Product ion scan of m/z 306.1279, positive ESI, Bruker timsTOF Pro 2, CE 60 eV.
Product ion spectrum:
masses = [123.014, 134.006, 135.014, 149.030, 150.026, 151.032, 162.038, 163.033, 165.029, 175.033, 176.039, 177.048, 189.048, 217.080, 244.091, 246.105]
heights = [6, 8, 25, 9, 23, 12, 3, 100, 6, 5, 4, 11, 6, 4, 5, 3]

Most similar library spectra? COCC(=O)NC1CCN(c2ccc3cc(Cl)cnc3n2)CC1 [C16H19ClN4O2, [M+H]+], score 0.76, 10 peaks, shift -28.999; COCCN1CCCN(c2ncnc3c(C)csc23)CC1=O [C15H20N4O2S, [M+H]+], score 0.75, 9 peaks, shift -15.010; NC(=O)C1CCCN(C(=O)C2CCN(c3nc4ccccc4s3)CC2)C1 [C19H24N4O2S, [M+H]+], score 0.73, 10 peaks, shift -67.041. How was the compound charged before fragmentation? [M+H]+. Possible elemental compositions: C15H19N3O2S (+2.7 ppm), C17H20ClNO2 (+7.8 ppm), C7H18ClF2N7O2 (+9.1 ppm), C10H17F2N7S (-9.2 ppm); 40 CHNOPSFCl formulas within 10 ppm. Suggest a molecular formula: C15H19N3O2S. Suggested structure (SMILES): COCC(=O)N1CCC(Nc2ccnc3ccsc23)CC1.
